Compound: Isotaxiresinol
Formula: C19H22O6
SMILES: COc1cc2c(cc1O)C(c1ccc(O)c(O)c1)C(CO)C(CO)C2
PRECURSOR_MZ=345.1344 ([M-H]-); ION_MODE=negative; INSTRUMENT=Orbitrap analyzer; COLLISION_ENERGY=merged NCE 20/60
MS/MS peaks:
109.029	10
145.014	5
159.045	6
241.050	60
269.081	4
299.091	6
345.132	100
